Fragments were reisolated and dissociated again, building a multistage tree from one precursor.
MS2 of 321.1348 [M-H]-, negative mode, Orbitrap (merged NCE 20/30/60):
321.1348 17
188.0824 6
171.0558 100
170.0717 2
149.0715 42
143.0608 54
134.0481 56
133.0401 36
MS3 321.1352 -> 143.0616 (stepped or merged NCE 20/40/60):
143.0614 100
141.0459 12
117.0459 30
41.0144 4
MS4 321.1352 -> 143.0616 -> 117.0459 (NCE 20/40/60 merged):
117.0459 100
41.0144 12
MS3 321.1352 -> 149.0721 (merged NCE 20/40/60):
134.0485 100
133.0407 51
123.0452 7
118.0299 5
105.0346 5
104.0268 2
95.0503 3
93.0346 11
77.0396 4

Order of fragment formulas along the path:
C18H17N4O2- -(C9H10N2O2)-> C9H7N2- -(C2H2)-> C7H5N2-
C18H17N4O2- -(C10H8N2O)-> C8H9N2O-
1. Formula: C18H18N4O2
2. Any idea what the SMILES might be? COc1ccc(C=NNC(=O)CCc2nc3ccccc3[nH]2)cc1
